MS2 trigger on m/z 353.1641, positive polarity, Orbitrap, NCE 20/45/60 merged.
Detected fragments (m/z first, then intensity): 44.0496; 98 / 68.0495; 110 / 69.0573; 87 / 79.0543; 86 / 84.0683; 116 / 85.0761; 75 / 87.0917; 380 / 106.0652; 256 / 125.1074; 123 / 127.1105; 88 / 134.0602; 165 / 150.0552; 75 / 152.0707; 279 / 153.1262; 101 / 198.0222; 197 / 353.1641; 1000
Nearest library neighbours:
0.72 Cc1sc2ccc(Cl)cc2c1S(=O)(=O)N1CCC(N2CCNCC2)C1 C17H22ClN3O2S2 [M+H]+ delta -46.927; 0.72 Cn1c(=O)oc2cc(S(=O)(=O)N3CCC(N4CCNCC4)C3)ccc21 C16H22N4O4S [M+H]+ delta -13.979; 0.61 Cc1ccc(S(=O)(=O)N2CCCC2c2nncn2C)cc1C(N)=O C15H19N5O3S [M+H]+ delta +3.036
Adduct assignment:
[M+H]+
Neutral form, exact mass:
352.1569
From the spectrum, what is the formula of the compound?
C16H24N4O3S
Main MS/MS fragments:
198.0222 C8H8NO3S+, 153.1262 C8H15N3+, 134.0602 C8H8NO+, 125.1074 C7H13N2+, 106.0652 C7H8N+, 87.0917 C4H11N2+, 84.0683 C4H8N2+, 68.0495 C4H6N+
Determine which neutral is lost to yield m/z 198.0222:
C8H17N3
Molecular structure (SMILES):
Cc1ccc(S(=O)(=O)N2CCC(N3CCNCC3)C2)cc1C(N)=O
